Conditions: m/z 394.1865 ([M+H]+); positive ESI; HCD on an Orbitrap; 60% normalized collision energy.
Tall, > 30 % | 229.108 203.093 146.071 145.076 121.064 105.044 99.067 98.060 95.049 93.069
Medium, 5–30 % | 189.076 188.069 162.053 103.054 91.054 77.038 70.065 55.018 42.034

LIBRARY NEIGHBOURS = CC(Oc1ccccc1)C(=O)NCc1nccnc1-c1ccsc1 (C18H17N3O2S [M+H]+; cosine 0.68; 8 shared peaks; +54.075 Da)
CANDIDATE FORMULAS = C18H27ClF3N3O (-0.6 ppm), C16H23F4N5O2 (+1.1 ppm), C20H27NO7 (+1.2 ppm), C21H23N5O3 (-2.2 ppm), C14H28FN7OS2 (+2.9 ppm); 42 CHNOPSFCl formulas within 5 ppm
FORMULA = C21H23N5O3
FRAGMENTS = 229.108 C12H13N4O+; 203.093 C10H11N4O+; 121.064 C8H9O+; 103.054 C8H7+; 98.060 C5H8NO+; 95.049 C6H7O+; 93.069 C7H9+; 91.054 C7H7+
GROUPS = amide; benzene ring; pyridine
SMILES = c1(OC(C)C(=O)NCCn2nc(-c3cccnc3)n(C3CC3)c2=O)ccccc1
